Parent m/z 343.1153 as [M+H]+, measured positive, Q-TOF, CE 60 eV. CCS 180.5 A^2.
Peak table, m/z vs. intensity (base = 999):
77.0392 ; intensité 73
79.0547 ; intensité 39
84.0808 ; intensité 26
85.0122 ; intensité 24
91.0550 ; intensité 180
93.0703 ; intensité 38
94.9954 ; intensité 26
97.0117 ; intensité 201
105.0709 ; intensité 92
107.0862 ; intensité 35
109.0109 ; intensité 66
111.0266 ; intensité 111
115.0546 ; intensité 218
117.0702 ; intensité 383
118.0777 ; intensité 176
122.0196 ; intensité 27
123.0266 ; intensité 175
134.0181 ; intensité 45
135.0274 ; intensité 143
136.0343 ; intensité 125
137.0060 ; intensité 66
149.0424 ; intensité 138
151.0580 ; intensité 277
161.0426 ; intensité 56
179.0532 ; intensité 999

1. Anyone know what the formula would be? C15H22N2O3S2
2. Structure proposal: CC1CCc2c(C(=O)N3CCC(S(N)(=O)=O)CC3)csc2C1
3. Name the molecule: 1-(6-methyl-4,5,6,7-tetrahydro-1-benzothiophene-3-carbonyl)piperidine-4-sulfonamide
